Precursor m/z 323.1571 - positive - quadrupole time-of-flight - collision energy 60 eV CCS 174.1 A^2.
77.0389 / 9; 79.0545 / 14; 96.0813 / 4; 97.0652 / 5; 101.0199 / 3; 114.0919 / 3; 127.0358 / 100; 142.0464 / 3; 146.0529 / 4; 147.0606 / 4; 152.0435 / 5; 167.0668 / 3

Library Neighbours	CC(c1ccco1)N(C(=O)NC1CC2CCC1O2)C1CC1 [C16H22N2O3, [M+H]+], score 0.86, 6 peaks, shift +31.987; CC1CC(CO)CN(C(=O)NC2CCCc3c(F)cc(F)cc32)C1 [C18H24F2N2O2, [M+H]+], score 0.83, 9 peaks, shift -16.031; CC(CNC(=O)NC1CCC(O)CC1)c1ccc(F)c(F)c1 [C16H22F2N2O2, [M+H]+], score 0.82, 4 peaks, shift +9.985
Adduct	[M+H]+
Formula	C17H20F2N2O2
Precursor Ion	C17H21F2N2O2+
Fragments	127.0358 C7H5F2+, 79.0545 C6H7+, 77.0389 C6H5+
Diagnostic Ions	77.0389 = phenyl
Groups	urea, benzene ring, aryl fluoride
Smiles	O=C(NC1CC2CCC1O2)NC(c1cc(F)ccc1F)C1CC1
